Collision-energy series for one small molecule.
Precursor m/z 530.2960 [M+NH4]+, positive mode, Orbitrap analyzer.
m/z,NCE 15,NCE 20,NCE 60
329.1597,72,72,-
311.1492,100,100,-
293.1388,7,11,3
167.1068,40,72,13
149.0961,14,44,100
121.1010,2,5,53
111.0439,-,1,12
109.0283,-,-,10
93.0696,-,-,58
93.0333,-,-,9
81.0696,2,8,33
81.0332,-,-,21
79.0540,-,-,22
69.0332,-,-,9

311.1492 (C16H23O6+) dominates at low energy and 149.0961 (C10H13O+) at high energy.
Q: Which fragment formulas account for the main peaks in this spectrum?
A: 329.1597 C16H25O7+; 311.1492 C16H23O6+; 293.1388 C16H21O5+; 167.1068 C10H15O2+; 149.0961 C10H13O+; 121.1010 C9H13+; 111.0439 C6H7O2+; 93.0696 C7H9+
Q: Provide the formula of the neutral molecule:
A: C26H40O10
Q: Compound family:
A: Lipids and lipid-like molecules > Saccharolipids
Q: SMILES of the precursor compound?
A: CC(C)(O)C1CC=C(C(=O)OCC2OC(OC(=O)C3=CCC(C(C)(C)O)CC3)C(O)C(O)C2O)CC1
Q: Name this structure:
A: Cuniloside B
